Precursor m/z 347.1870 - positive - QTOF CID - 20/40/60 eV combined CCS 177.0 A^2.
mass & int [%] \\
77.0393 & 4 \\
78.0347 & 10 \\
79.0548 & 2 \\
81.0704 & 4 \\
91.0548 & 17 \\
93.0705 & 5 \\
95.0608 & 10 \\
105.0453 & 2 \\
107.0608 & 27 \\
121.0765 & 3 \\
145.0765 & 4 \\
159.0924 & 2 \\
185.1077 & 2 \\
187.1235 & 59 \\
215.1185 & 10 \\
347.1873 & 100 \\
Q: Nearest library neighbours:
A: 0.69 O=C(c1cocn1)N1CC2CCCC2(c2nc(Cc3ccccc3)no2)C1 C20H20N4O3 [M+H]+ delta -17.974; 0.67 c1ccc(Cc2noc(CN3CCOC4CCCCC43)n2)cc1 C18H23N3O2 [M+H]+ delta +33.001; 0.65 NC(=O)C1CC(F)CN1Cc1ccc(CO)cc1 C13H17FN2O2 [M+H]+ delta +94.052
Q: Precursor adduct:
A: [M+H]+
Q: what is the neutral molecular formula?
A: C21H22N4O
Q: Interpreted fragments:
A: 215.1185 C13H15N2O+; 187.1235 C12H15N2+; 107.0608 C6H7N2+; 95.0608 C5H7N2+; 93.0705 C7H9+; 91.0548 C7H7+; 81.0704 C6H9+; 78.0347 C5H4N+
Q: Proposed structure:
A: c1ccc(Cc2noc(C34CCCC3CN(c3ccccn3)C4)n2)cc1
Q: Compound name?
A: 2-[(3aS,6aS)-3a-(3-benzyl-1,2,4-oxadiazol-5-yl)-octahydrocyclopenta[c]pyrrol-2-yl]pyridine
